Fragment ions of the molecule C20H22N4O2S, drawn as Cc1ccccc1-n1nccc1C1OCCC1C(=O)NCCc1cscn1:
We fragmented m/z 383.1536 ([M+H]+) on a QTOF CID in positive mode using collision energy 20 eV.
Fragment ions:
+++ (> 30 %) at m/z 155.0283 [C6H7N2OS+] / 229.1338 [C14H17N2O+] / 383.1545 [C20H23N4O2S+].
++ (5–30 %) at m/z 225.0700.
+ (≤ 5 %) at m/z 112.0227 [C5H6NS+] / 255.1133 [C15H15N2O2+].
